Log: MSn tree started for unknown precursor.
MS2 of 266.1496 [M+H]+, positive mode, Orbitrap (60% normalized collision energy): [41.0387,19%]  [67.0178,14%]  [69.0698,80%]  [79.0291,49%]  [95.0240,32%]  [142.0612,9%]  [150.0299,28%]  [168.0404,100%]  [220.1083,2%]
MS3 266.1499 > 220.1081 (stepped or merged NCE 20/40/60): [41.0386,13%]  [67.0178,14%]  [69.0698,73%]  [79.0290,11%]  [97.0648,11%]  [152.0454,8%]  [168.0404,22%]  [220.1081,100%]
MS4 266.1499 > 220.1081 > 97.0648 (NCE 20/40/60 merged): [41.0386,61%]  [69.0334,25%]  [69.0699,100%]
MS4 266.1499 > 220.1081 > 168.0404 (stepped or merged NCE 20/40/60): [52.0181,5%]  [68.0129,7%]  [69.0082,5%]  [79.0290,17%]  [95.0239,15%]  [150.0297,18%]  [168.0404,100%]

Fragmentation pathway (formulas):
C13H20N3O3+ -(C2H6O)-> C11H14N3O2+ -(C5H5N3O)-> C6H9O+
{"formula": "C13H19N3O3", "smiles": "CCOC(=O)c1[nH]nc(NC(=O)C(C)C2CC2)c1C"}
